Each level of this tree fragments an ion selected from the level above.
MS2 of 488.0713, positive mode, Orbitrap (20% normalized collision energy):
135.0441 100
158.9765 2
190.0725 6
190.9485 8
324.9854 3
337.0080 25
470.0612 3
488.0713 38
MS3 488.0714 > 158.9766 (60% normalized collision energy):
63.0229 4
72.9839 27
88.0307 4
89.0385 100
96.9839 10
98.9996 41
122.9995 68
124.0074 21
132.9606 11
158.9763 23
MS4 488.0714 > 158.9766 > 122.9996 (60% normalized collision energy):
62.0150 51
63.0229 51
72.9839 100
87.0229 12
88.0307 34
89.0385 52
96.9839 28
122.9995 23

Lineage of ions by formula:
C22H20Cl2N5O2S+ -(C15H15N5O2S)-> C7H5Cl2+ -(ClH)-> C7H4Cl+
adduct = [M+H]+
formula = C22H19Cl2N5O2S
smiles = COc1ccc(C(=O)NCCc2nnc3ccc(SCc4ccc(Cl)cc4Cl)nn23)cc1
